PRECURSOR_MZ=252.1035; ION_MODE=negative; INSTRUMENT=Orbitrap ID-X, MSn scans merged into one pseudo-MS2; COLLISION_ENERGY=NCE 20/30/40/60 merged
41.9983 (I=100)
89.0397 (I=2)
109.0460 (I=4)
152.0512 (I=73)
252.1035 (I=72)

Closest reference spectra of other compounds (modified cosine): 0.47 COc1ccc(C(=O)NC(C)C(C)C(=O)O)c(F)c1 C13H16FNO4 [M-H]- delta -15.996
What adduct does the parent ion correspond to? [M-H]-
Candidate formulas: C7H17FN5O2P (+1.5 ppm), C11H18F3NS (-1.7 ppm), C13H16FNO3 (-2.5 ppm), C6H13F2N7O2 (+3.5 ppm), C8H19N3O4S (+4.5 ppm); 9 CHNOPSFCl formulas within 5 ppm
What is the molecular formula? C13H16FNO3
Which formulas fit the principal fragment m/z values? 152.0512 C8H7FNO-, 109.0460 C7H6F-, 41.9983 CNO-
Informative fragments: 41.9983 = cyanate
Connectivity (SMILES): Cc1cc(F)ccc1C(=O)NCC(C)(C)C(=O)O
